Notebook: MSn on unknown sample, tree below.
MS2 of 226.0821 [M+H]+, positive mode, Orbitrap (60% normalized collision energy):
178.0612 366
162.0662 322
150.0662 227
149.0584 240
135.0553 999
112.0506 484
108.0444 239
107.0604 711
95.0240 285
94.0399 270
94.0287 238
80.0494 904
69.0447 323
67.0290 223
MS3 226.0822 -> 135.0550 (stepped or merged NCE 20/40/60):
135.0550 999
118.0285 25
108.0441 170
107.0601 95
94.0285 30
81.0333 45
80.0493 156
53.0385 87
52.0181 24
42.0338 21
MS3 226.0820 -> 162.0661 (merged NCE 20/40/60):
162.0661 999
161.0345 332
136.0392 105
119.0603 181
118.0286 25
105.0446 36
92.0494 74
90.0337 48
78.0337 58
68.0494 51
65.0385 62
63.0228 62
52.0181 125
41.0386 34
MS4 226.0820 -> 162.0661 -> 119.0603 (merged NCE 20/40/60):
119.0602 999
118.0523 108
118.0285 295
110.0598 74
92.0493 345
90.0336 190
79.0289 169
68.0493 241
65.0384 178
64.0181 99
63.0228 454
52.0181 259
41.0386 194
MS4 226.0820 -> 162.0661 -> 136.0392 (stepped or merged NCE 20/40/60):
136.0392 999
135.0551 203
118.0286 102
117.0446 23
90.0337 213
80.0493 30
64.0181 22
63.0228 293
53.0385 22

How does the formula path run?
C9H12N3O4+ -(C2H5NO3)-> C7H7N2O+
C9H12N3O4+ -(CH4O3)-> C8H8N3O+ -(CHNO)-> C7H7N2+
1. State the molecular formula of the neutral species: C9H11N3O4
2. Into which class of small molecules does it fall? Organooxygen compounds / Ethers
3. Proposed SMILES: N=c1ccn2c(n1)OC1C(O)C(CO)OC12
4. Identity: Ancitabine
